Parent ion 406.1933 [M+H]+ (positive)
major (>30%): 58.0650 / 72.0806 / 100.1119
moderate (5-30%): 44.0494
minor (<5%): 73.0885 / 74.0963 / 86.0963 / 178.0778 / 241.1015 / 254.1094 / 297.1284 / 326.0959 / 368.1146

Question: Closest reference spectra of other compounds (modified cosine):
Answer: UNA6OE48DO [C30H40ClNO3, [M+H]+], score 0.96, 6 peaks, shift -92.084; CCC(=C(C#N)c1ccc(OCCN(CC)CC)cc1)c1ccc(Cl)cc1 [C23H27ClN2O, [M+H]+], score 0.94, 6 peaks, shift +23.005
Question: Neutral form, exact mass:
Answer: 405.1859
Question: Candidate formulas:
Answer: C26H28ClNO (+0.2 ppm), C12H27F3N7O3P (-1.2 ppm), C13H32N3O9P (-3.9 ppm); 53 CHNOPSFCl formulas within 5 ppm
Question: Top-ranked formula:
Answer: C26H28ClNO
Question: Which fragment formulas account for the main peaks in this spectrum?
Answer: 100.1119 C6H14N+; 72.0806 C4H10N+; 58.0650 C3H8N+
Question: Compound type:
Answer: Phenylpropanoids and polyketides > Stilbenes
Question: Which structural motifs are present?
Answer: tertiary amine, benzene ring
Question: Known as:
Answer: Enclomiphene
Question: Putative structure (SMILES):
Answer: c1cccc(C(=C(Cl)c2ccccc2)c2ccc(OCCN(CC)CC)cc2)c1
Question: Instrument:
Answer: Orbitrap ID-X
Question: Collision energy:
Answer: NCE 45
